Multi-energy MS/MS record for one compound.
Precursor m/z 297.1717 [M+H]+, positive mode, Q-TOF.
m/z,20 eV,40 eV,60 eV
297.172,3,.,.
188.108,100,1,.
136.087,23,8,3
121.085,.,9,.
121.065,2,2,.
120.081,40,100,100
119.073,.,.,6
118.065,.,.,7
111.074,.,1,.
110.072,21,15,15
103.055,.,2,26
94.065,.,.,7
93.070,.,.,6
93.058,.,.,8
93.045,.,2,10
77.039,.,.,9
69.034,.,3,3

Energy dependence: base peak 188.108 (C12H14NO+) at low CE -> 120.081 (C8H10N+) at high CE.
Question: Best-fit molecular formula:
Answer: C17H20N4O
Question: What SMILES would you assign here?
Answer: Cc1ccnc(NC(C)c2ccc(NC(=O)C3CC3)cc2)n1
